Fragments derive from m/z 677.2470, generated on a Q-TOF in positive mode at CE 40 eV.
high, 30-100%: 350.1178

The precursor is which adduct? [2M+Na]+
What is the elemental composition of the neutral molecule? C16H19F2NO4
What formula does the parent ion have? C32H38F4N2NaO8+
